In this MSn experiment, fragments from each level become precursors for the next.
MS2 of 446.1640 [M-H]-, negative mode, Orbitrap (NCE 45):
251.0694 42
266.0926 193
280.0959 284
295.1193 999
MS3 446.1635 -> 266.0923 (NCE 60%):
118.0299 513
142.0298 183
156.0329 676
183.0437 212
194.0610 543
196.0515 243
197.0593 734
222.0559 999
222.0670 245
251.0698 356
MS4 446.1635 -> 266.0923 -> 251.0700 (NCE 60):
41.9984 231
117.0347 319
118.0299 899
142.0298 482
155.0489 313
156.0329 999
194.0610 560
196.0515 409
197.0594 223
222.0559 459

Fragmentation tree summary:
C24H21FN5O3- -(C9H9FN2O)-> C15H12N3O2- -(CH3)-> C14H9N3O2-
Q: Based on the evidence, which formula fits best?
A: C24H22FN5O3
Q: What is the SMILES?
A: COc1ccc(-c2cc3nc4c(c(=O)n3[nH]2)CN(C(=O)NCc2cccc(F)c2)CC4)cc1
